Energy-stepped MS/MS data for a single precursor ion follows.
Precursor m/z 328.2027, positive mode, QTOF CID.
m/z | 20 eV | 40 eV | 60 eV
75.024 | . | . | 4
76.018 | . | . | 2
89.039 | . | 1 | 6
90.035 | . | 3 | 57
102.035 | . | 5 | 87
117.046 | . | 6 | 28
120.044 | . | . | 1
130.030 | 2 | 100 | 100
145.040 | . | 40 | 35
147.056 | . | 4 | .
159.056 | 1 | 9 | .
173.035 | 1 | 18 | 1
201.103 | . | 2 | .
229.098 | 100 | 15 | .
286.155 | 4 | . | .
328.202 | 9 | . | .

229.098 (C13H13N2O2+) dominates at low energy and 130.030 (C8H4NO+) at high energy.
{"adduct": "[M+H]+", "fragments": "229.098 C13H13N2O2+; 173.035 C9H5N2O2+; 145.040 C8H5N2O+; 130.030 C8H4NO+; 117.046 C7H5N2+; 90.035 C6H4N+", "formula": "C19H25N3O2", "smiles": "CC(C)Cn1nc(C(=O)N(C(C)C)C2CC2)c2ccccc2c1=O"}
